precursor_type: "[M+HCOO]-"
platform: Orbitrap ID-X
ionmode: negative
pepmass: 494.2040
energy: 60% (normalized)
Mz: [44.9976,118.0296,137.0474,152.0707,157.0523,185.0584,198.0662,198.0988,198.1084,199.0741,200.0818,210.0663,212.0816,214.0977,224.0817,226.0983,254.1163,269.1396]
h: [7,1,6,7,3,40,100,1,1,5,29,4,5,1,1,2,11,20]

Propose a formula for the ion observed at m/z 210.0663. C12H8N3O-. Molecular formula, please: C24H27N5O4. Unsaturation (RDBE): 14. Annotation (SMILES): COc1ccc(-c2ccc(N3CCN(C(=O)Nc4cc(OC)cc(OC)c4)CC3)nn2)cc1.
